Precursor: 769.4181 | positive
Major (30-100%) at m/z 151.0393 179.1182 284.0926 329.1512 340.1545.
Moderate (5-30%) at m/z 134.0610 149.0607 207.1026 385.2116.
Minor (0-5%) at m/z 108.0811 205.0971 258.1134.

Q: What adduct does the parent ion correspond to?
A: [2M+H]+
Q: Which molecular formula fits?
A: C22H28N2O4
Q: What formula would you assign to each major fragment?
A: 340.1545 C20H22NO4+, 284.0926 C16H14NO4+, 151.0393 C8H7O3+
Q: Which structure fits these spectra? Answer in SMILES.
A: CCNC(=O)c1ccc(C)c(NC(=O)c2ccc(OC)cc2OCC(C)C)c1
Q: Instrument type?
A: Bruker timsTOF Pro 2
Q: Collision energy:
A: 60 eV
Q: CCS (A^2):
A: 272.5
